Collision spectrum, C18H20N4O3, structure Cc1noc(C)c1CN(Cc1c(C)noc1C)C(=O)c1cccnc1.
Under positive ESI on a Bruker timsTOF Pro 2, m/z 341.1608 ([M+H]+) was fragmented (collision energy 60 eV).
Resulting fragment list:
high, above 30% of base peak: m/z 78.034; 79.042; 80.050; 107.061; 108.045; 117.047; 123.056; 135.056
mid, 5-30%: m/z 68.050; 92.050; 105.045; 106.029; 109.040; 110.060; 133.040; 134.048
